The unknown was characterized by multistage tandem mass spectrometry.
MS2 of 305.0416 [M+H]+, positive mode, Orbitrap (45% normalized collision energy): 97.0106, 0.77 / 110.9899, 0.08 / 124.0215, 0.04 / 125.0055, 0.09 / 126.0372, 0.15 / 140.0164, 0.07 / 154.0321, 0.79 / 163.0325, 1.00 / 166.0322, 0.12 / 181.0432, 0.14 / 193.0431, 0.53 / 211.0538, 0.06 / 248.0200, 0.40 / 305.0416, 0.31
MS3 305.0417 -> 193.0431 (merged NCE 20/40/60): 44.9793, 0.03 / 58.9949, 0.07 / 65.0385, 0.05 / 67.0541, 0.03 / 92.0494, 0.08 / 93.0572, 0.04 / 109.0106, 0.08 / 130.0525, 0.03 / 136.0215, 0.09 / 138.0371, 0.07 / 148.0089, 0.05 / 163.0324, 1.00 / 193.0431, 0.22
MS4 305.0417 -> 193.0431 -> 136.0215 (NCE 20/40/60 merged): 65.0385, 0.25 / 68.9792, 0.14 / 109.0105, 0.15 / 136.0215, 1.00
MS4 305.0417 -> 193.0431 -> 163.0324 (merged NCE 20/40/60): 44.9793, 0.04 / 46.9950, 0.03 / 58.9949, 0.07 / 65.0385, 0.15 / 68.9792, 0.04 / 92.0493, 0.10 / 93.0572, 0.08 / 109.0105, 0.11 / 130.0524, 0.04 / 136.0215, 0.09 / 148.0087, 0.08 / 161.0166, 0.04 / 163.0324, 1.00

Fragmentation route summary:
C14H13N2O2S2+ -(C5H4OS)-> C9H9N2OS+ -(C2H3NO)-> C7H6NS+
C14H13N2O2S2+ -(C5H4OS)-> C9H9N2OS+ -(CH2O)-> C8H7N2S+
Question: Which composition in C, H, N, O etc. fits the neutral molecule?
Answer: C14H12N2O2S2
Question: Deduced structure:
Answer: c1csc(C(=O)Cn2cnc3sc(C)c(C)c3c2=O)c1
